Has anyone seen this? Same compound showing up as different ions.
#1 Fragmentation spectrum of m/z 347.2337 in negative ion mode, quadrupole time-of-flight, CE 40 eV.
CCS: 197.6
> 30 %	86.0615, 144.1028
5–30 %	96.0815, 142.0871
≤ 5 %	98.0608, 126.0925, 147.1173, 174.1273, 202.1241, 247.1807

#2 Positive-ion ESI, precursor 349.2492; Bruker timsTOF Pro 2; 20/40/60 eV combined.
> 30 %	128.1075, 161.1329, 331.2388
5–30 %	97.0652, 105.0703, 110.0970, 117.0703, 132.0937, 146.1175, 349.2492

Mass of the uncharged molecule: 348.2410 from 347.2337 as [M-H]-, 348.2419 from 349.2492 as [M+H]+.
Give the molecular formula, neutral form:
C20H32N2O3
What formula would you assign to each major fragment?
from the [M-H]- precursor, 144.1028 C7H14NO2-, 142.0871 C7H12NO2-, 126.0925 C7H12NO-, 96.0815 C6H10N-, 86.0615 C4H8NO-
Translate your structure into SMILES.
CCC(C)(C)c1ccc(CNC(=O)N(C)CC2(O)CCOCC2)cc1
